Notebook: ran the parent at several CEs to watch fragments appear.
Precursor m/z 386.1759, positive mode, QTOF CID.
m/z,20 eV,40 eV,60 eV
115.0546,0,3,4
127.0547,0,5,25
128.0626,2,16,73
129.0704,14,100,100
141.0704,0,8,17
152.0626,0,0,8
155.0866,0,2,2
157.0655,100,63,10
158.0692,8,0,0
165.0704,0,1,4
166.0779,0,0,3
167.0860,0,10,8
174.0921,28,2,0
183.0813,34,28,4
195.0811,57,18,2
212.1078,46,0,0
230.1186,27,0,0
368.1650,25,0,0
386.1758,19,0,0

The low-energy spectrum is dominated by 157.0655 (C11H9O+), the high-energy spectrum by 129.0704 (C10H9+).
{"adduct": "[M+H]+", "formula": "C25H23NO3", "smiles": "O=C(O)C(CNC(=O)C1C2Cc3ccccc3C21)Cc1ccc2ccccc2c1", "name": "3-({1H,1aH,6H,6aH-cyclopropa[a]inden-1-yl}formamido)-2-[(naphthalen-2-yl)methyl]propanoic acid"}
